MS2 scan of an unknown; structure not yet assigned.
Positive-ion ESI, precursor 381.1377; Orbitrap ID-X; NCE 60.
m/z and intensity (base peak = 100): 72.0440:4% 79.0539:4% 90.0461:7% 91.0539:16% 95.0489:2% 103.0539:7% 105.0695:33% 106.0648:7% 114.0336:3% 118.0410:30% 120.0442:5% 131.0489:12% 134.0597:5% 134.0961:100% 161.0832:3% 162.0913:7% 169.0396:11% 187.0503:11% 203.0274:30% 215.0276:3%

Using [M+H]+, the arithmetic 381.1377 - 1.0073 gives 380.1304 Da for M.
Elemental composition C20H20N4O2S (-0.7 ppm, RDBE 13), picked from 60 formulas within 5 ppm.
Annotated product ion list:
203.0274 C10H7N2OS+, loss of C10H14N2O
187.0503 C10H7N2O2+, loss of C10H14N2S
134.0961 C9H12N+, loss of C11H9N3O2S
131.0489 C9H7O+, loss of C11H14N4OS
91.0539 C7H7+, loss of C13H14N4O2S; benzyl/tropylium
The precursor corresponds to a C20H20N4O2S species with structure CN(C)C(=O)c1ccc(CNC(=O)c2ncsc2Nc2ccccc2)cc1.
